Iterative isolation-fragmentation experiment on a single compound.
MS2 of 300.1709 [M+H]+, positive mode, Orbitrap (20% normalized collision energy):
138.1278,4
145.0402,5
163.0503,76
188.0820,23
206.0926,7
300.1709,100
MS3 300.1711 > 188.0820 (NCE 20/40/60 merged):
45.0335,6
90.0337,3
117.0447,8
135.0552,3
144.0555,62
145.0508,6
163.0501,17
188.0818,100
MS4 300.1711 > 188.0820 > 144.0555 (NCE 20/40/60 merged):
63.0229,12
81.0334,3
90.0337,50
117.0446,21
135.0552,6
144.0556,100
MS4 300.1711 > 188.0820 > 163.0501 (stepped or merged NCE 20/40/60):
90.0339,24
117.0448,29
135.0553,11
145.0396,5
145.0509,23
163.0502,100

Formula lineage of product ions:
C17H22N3O2+ -(C7H12O)-> C10H10N3O+ -(C2H4O)-> C8H6N3+
1. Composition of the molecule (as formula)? C17H21N3O2
2. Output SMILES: O=C(c1cccc2[nH]cnc12)N1CCOCC2(CCCC2)C1
